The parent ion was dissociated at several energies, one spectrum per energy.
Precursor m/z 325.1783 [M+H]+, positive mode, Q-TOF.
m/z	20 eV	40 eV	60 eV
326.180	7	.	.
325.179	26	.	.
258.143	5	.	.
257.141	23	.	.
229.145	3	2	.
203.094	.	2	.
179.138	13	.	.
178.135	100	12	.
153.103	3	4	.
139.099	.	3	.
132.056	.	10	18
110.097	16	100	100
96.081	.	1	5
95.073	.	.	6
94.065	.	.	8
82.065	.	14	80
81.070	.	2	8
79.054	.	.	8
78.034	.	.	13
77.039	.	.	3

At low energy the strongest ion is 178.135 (C10H16N3+), but at high energy 110.097 (C7H12N+) outgrows it.
Q: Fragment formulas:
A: 257.141 C14H17N4O+, 178.135 C10H16N3+, 132.056 C7H6N3+, 110.097 C7H12N+, 82.065 C5H8N+, 78.034 C5H4N+
Q: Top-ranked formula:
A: C17H20N6O
Q: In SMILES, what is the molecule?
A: c1cncc(-c2noc(CN3CCCCC3Cn3cccn3)n2)c1
